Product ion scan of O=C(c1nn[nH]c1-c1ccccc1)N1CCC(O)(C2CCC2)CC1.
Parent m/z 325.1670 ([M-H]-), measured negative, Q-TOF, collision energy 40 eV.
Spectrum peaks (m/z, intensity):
116.050,19;
117.045,27;
144.056,12 C8H6N3-;
187.063,8 C9H7N4O-;
297.136,91 C16H17N4O2-;
325.167,100 C18H21N4O2-
